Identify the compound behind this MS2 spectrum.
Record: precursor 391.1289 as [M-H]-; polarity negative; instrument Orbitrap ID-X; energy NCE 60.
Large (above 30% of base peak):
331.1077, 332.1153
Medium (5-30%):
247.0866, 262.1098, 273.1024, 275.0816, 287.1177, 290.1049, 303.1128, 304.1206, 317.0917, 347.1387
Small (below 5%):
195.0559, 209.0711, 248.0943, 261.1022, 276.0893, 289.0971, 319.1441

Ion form [M-H]-; neutral M computed as 391.1289 + 1.0073 = 392.1362.
Only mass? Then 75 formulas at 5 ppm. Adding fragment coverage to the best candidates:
C16H21N6O4P 0.0 ppm, 99%
C14H21F5N2O5 -2.3 ppm, 99%
C11H24F3N6O2PS -2.4 ppm, 99%
C22H20N2O5 -2.7 ppm, 100%
best_formula=C22H20N2O5 ppm_error=-2.7 rdbe=14
Breaking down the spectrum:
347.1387 C21H19N2O3-, loss of carbon dioxide (CO2)
332.1153 C20H16N2O3-, loss of C2H3O2
331.1077 C20H15N2O3-, loss of C2H4O2
317.0917 C19H13N2O3-, loss of C3H6O2
303.1128 C19H15N2O2-, loss of C3H4O3
287.1177 C19H15N2O-, loss of C3H4O4
275.0816 C17H11N2O2-, loss of C5H8O3
273.1024 C18H13N2O-, loss of C4H6O4
247.0866 C16H11N2O-, loss of C6H8O4
Fragments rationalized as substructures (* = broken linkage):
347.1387 *Cc1c(C(*)(O)CC)cc2n(c1=O)Cc1c-2nc2ccc(O)cc2c1CC
332.1153 *c1c(C(*)(O)CC)cc2n(c1=O)Cc1c-2nc2ccc(O)cc2c1CC
331.1077 *c1c(C(*)(O)CC)cc2n(c1=O)Cc1c-2nc2ccc(O)cc2c1CC
275.0816 *c1cc2n(c(=O)c1*)Cc1c-2nc2ccc(O)cc2c1CC
Chemical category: Alkaloids and derivatives / Camptothecins
Identified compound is 7-Ethyl-10-hydroxycamptothecin; C22H20N2O5; CCc1c2c(nc3ccc(O)cc13)-c1cc3c(c(=O)n1C2)COC(=O)C3(O)CC
